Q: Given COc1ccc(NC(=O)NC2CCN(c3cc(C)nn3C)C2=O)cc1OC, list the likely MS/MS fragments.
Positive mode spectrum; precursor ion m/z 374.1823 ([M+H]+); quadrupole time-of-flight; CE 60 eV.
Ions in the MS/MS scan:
[80.0497, 79] [C5H6N+]
[83.0607, 89] [C4H7N2+]
[95.0611, 144] [C5H7N2+]
[96.0688, 114] [C5H8N2+]
[97.0766, 65] [C5H9N2+]
[107.0613, 54] [C6H7N2+]
[110.0726, 21] [C5H8N3+]
[112.0875, 32] [C5H10N3+]
[124.0879, 999] [C6H10N3+]
[134.0722, 25] [C7H8N3+]
[138.0664, 25] [C6H8N3O+]
[150.1036, 168] [C8H12N3+]
[152.0715, 24] [C8H10NO2+]
[178.0978, 23] [C9H12N3O+]
[221.1041, 101] [C10H13N4O2+]
Collision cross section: 198.7
